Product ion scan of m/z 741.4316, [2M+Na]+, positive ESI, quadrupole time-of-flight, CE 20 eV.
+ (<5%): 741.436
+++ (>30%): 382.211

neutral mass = 359.2209
formula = C20H29N3O3
